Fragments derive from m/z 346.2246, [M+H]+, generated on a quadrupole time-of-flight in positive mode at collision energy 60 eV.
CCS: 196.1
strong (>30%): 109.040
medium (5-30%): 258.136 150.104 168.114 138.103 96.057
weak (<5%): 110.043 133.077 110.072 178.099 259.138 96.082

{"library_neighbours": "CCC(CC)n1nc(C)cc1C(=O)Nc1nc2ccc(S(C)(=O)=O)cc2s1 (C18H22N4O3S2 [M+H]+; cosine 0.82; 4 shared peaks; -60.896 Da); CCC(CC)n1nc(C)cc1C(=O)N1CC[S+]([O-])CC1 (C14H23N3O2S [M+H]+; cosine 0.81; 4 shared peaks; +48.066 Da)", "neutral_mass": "345.2165", "candidate_formulas": "C15H28FN5O3 (-0.9 ppm), C18H27N5O2 (+2.5 ppm), C13H25F2N9 (-8.0 ppm); 18 CHNOPSFCl formulas within 10 ppm", "formula": "C18H27N5O2", "precursor_ion": "C18H28N5O2+", "smiles": "CCC(CC)n1nc(C)cc1C(=O)Nc1cc(C2CCOCC2)[nH]n1"}
